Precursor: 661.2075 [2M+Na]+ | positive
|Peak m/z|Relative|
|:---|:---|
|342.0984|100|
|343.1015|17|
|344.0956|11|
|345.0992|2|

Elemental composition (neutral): C16H18ClN3O2
Assign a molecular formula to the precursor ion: C32H36Cl2N6NaO4+
MS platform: Bruker timsTOF Pro 2
CE: 60 eV
CCS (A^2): 256.8
